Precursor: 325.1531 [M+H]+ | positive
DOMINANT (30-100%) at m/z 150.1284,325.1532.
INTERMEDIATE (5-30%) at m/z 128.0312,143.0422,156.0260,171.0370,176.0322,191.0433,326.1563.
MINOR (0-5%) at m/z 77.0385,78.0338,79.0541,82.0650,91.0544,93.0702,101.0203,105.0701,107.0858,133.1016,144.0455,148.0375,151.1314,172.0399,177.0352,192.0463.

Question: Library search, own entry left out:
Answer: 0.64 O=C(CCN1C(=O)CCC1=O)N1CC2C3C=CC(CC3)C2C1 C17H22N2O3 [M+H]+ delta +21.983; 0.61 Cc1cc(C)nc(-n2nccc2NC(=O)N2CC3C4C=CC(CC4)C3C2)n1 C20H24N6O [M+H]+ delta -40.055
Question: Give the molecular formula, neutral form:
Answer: C17H19F3N2O
Question: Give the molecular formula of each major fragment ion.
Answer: 191.0433 C7H6F3N2O+, 176.0322 C7H5F3NO+, 171.0370 C7H5F2N2O+, 156.0260 C7H4F2NO+, 128.0312 C6H4F2N+
Question: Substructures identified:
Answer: amide, pyridine, trifluoromethyl
Question: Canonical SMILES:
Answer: FC(F)(F)c1ccc(C(=O)NC2CC3CC2C2CCCC32)cn1
Question: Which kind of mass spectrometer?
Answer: Bruker timsTOF Pro 2
Question: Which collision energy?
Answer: 20/40/60 eV combined
Question: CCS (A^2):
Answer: 182.4
